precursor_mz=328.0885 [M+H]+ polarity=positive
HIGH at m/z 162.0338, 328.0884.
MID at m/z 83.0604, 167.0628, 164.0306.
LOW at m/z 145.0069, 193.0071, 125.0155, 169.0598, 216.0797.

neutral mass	327.0808
formula	C14H18ClN3O2S
precursor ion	C14H19ClN3O2S+
fragments	167.0628 C10H12Cl+; 145.0069 C4H5N2O2S+; 83.0604 C4H7N2+
groups	sulfonamide, benzene ring, pyrazole, aryl chloride
name	N-[1-(4-chlorophenyl)-2-methylpropyl]-1-methyl-1H-pyrazole-4-sulfonamide
smiles	n1cc(S(=O)(=O)NC(c2ccc(Cl)cc2)C(C)C)cn1C
instrument	Bruker timsTOF Pro 2
collision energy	20 eV
ccs	172.0
